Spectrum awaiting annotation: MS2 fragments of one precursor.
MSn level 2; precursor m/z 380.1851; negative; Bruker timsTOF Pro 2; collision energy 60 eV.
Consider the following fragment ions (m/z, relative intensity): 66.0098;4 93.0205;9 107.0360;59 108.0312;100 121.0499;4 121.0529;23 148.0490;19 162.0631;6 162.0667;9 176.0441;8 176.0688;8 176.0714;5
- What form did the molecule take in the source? [M-H]-
- Which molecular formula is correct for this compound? C19H23N7O2
- Substructures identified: amide; methoxy; benzene ring
- Elucidated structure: COc1ccccc1C1(CNC(=O)c2nc(C)n(-c3nnc[nH]3)n2)CCCC1
- Identified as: N-{[1-(2-methoxyphenyl)cyclopentyl]methyl}-5-methyl-1-(4H-1,2,4-triazol-3-yl)-1H-1,2,4-triazole-3-carboxamide
